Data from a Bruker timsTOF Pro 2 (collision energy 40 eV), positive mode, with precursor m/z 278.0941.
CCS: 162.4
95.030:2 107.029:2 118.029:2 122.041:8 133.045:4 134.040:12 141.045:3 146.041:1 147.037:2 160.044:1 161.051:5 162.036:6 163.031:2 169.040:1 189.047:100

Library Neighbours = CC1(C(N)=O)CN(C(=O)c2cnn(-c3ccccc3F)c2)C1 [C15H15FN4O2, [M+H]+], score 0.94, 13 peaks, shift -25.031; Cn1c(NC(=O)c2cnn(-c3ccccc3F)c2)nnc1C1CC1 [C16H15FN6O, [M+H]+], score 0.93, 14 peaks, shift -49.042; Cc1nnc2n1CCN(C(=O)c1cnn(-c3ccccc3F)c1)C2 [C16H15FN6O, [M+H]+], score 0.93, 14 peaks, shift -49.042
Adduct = [M+H]+
Candidate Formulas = C7H18Cl2FN5O (-1.5 ppm), C13H12FN3O3 (+2.0 ppm), C9H16F4NO2P (+4.9 ppm), C13H15ClF3N (+8.3 ppm), C8H18F3N3S2 (-9.4 ppm); 33 CHNOPSFCl formulas within 10 ppm
Formula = C13H12FN3O3
Smiles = O=C(O)CCNC(=O)c1cnn(-c2ccccc2F)c1
